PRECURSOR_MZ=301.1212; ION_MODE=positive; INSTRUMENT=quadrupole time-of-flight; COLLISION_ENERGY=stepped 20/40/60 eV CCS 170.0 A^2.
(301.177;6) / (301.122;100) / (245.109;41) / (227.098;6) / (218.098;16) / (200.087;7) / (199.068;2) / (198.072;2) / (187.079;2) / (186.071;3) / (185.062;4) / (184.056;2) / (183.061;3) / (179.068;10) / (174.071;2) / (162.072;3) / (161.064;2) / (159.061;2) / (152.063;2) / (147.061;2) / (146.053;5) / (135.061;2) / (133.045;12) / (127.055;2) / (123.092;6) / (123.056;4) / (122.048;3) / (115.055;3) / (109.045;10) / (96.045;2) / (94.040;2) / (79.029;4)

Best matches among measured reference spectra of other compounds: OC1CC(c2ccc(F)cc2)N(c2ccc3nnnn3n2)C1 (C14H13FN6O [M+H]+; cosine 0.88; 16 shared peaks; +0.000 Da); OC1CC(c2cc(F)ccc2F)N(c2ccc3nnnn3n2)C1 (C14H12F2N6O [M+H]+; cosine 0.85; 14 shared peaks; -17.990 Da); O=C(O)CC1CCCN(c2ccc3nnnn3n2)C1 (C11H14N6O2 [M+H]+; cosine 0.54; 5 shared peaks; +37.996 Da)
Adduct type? [M+H]+
Calculate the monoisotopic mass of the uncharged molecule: 300.1135
Which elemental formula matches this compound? C14H13FN6O
Write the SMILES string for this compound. OC1CC(c2cccc(F)c2)N(c2ccc3nnnn3n2)C1
